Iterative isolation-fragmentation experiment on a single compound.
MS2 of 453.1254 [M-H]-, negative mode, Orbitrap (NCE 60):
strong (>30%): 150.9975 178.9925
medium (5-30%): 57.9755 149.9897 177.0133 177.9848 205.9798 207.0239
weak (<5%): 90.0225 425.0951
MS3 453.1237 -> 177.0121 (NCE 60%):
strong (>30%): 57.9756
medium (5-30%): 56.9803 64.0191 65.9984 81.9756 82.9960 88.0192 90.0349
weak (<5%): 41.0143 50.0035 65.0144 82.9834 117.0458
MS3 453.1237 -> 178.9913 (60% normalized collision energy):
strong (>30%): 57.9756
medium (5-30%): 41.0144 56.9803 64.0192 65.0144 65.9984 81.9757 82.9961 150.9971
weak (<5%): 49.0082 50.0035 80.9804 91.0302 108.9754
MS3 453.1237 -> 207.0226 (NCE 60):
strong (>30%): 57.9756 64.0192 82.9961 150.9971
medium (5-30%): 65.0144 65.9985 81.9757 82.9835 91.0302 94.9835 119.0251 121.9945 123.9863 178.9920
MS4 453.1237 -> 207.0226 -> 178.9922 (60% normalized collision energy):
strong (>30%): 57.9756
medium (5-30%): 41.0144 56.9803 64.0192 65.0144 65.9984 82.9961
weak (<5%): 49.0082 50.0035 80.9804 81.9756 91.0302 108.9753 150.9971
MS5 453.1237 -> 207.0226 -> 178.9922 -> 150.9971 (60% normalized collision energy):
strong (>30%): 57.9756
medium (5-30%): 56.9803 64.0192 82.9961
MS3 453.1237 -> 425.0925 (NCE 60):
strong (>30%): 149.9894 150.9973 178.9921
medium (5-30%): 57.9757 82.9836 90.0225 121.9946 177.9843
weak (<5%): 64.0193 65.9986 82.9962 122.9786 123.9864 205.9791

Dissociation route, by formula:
C22H21N4O5S- -(C14H16N2O4)-> C8H5N2OS-
C22H21N4O5S- -(C15H18N2O3)-> C7H3N2O2S-
C22H21N4O5S- -(C13H14N2O3)-> C9H7N2O2S- -(C2H4)-> C7H3N2O2S- -(CO)-> C6H3N2OS-
C22H21N4O5S- -(C2H4)-> C20H17N4O5S-
Q: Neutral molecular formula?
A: C22H22N4O5S
Q: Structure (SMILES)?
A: Cn1ccc(C(=O)N2CCCCC2C(=O)Nc2nc3cc4c(cc3s2)OCCO4)cc1=O
